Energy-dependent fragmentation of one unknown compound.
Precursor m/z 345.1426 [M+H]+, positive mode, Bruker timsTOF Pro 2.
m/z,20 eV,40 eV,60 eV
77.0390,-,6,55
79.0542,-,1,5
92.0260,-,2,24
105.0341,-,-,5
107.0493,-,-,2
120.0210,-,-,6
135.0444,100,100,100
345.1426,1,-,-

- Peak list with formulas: 135.0444 C8H7O2+; 92.0260 C6H4O+; 77.0390 C6H5+
- Neutral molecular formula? C16H19F3N2O3
- Output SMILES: N1(C(=O)c2ccccc2OC)CC(NC(C)=O)CCC1C(F)(F)F
